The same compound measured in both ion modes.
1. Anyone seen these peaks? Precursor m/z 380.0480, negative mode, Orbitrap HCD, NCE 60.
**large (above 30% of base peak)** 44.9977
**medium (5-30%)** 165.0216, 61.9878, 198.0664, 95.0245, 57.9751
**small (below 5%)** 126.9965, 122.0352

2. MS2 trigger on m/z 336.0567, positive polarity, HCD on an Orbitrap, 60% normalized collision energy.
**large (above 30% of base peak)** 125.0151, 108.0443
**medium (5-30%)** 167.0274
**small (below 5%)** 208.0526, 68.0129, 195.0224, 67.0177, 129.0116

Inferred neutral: 335.0498 from 380.0480 as [M+HCOO]-; 335.0494 from 336.0567 as [M+H]+
Top-ranked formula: C15H14ClN3O2S
Major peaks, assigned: from the [M+HCOO]- precursor, 126.9965 C4H3N2OS-; 95.0245 C4H3N2O-
Structure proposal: O=C(CC1CSc2nccc(=O)n21)NCc1ccccc1Cl
